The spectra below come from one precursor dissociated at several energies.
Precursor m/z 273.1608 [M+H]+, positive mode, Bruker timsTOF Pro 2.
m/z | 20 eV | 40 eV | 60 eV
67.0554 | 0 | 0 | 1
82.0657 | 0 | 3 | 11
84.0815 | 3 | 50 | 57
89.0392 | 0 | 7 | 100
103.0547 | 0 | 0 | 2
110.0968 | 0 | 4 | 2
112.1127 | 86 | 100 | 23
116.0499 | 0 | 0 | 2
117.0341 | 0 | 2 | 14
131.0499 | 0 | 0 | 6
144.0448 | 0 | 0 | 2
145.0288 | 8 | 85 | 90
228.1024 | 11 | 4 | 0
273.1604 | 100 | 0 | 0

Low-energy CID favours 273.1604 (C16H21N2O2+), whereas high-energy CID favours 89.0392 (C7H5+).
- Exercise: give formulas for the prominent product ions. 228.1024 C14H14NO2+; 145.0288 C9H5O2+; 117.0341 C8H5O+; 112.1127 C7H14N+; 89.0392 C7H5+; 84.0815 C5H10N+; 82.0657 C5H8N+
- Formula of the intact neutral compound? C16H20N2O2
- Any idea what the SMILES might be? CCN1CCCC(NC(=O)c2coc3ccccc23)C1
